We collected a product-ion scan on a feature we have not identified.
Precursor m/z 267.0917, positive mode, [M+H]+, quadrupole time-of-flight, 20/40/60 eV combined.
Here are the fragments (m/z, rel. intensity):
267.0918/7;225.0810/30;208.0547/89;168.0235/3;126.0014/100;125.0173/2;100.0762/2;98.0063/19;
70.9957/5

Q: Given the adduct [M+H]+, what is the neutral mass? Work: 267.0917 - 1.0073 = 266.0844 Da.
Mass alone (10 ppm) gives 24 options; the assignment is C11H14N4O2S, error +2.5 ppm, RDBE 7.
Interpreting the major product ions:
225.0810 C9H13N4OS+, loss of ketene (C2H2O)
208.0547 C9H10N3OS+, loss of C2H5NO
168.0235 C6H6N3OS+, loss of C5H9NO
98.0063 C4H4NS+, loss of C7H11N3O2
Substructure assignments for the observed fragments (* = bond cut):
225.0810 *NC(C)(C)c1noc(-c2scnc2C)n1
208.0547 *C(C)(C)c1noc(-c2scnc2C)n1
168.0235 *c1noc(-c2scnc2C)n1
98.0063 *c1scnc1C
Everything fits n1csc(-c2nc(C(C)(C)NC(C)=O)no2)c1C, a C11H14N4O2S molecule.
